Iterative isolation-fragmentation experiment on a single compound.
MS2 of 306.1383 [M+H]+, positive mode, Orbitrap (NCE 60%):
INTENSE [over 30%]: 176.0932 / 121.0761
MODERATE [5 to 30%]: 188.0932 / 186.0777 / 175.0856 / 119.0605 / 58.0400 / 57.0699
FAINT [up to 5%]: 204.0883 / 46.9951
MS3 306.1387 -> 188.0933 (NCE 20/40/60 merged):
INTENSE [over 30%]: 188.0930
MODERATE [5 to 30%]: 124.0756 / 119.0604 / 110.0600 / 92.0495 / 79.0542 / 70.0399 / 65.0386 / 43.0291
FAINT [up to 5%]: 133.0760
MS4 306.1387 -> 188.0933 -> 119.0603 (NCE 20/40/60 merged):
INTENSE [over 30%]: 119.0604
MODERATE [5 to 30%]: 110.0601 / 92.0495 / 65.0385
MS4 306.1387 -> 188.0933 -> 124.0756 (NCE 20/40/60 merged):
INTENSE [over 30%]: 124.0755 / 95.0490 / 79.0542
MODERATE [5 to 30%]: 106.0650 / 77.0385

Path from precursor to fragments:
C14H20N5OS+ -(C5H10OS)-> C9H10N5+
- What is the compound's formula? C14H19N5OS
- Propose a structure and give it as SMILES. Cc1cccc(-c2nc(NC(=O)CSC(C)(C)C)n[nH]2)n1
- Name: 2-(tert-butylsulfanyl)-N-[5-(6-methylpyridin-2-yl)-4H-1,2,4-triazol-3-yl]acetamide
